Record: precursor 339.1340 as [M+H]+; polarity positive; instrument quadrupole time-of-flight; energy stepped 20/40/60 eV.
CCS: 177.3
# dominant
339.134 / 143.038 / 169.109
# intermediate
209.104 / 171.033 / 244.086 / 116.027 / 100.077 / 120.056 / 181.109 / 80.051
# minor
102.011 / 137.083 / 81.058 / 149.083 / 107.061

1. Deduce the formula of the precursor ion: C14H20ClN6O2+
2. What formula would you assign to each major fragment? 244.086 C10H15ClN3O2+, 209.104 C9H13N4O2+, 181.109 C8H13N4O+, 171.033 C7H8ClN2O+, 169.109 C7H13N4O+, 143.038 C6H8ClN2+, 120.056 C6H6N3+, 100.077 C5H10NO+
3. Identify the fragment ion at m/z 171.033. C7H8ClN2O+
4. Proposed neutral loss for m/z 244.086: C4H5N3
5. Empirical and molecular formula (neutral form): C14H19ClN6O2
6. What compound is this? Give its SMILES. COC1CC(c2ncn[nH]2)N(C(=O)Cn2nc(C)c(Cl)c2C)C1
